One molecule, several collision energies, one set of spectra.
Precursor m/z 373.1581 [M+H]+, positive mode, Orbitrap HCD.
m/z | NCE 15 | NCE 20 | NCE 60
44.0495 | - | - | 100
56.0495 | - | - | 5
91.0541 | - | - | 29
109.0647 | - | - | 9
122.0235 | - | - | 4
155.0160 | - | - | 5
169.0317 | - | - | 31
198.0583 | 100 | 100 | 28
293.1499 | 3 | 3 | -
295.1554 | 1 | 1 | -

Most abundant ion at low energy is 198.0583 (C9H12NO2S+); at high energy it is 44.0495 (C2H6N+).
1. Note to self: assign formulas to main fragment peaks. 198.0583 C9H12NO2S+, 169.0317 C8H9O2S+, 91.0541 C7H7+, 44.0495 C2H6N+
2. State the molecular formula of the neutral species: C20H24N2O3S
3. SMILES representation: CC(CCc1ccccc1)NC(=O)N1CCS(=O)(=O)c2ccccc2C1
